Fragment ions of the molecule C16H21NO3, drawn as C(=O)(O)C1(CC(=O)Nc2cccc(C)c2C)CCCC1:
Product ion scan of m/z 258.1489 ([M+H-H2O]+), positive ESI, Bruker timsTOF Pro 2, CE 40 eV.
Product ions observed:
105.070 100
148.076 32
120.081 27
79.054 14
103.055 10
77.039 9
122.097 9
83.086 7
107.074 6
81.070 3
188.144 3
67.054 2
CCS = 163.3
